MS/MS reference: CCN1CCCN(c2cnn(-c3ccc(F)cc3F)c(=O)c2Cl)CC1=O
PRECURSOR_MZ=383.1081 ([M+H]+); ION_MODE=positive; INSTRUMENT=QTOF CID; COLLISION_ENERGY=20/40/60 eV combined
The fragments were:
* 72.081	7 C4H10N+
* 113.021	15 C6H3F2+
* 141.026	16
* 142.047	12
* 284.039	45 C12H9ClF2N3O+
* 298.056	6 C13H11ClF2N3O+
* 383.108	100 C17H18ClF2N4O2+
CCS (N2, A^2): 183.4
